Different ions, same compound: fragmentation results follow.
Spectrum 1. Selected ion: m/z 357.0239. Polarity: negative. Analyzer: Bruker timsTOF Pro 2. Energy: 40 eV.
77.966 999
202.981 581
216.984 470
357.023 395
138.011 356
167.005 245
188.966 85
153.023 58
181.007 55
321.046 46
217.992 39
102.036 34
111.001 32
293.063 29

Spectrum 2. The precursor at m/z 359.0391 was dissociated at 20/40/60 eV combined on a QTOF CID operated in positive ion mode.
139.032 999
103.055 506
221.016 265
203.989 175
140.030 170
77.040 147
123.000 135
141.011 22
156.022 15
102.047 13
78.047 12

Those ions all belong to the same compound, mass 358.0312 from 357.0239 as [M-H]-, 358.0318 from 359.0391 as [M+H]+.
Q: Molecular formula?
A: C15H16Cl2N2O2S
Q: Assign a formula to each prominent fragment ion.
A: from the [M-H]- precursor, 321.046 C15H14ClN2O2S-; 216.984 C7H6ClN2O2S-; 181.007 C7H5N2O2S-; 138.011 C7H5ClN-; 77.966 NO2S-
Q: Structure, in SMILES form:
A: CC(NCc1ccc(S(N)(=O)=O)c(Cl)c1)c1cccc(Cl)c1
